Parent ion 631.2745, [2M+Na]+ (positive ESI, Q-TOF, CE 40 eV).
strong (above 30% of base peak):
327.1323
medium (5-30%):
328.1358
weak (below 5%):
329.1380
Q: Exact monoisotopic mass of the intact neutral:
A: 304.1423
Q: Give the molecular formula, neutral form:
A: C16H20N2O4
Q: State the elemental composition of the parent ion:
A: C32H40N4NaO8+
Q: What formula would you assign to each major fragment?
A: 327.1323 C16H20N2NaO4+
